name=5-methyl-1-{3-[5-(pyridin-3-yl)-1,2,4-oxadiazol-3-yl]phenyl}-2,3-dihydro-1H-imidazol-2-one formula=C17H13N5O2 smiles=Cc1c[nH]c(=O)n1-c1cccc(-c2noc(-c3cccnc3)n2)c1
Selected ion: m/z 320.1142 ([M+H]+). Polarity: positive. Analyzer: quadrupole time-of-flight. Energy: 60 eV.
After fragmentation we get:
**dominant (over 30%)** 78.035
**intermediate (5 to 30%)** 170.072 106.030
**minor (up to 5%)** 199.075 155.060 143.061 129.046
CCS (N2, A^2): 182.8
